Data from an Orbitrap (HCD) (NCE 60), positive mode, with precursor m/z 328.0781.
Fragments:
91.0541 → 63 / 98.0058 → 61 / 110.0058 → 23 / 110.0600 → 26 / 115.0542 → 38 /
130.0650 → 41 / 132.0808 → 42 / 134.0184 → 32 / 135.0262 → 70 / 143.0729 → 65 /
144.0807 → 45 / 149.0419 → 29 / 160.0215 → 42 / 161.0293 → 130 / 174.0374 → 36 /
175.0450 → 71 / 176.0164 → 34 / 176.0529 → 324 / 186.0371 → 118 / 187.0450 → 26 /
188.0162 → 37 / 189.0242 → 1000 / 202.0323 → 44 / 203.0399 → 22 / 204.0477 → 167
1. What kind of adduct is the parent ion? [M+H]+
2. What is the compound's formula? C13H17N3O3S2
3. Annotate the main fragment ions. 204.0477 C11H10NOS+; 189.0242 C10H7NOS+; 186.0371 C11H8NS+; 176.0529 C10H10NS+; 161.0293 C9H7NS+
4. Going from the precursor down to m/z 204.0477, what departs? C2H8N2O2S
5. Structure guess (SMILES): Cc1ccc(C)n1-c1sccc1C(=O)NCCS(N)(=O)=O
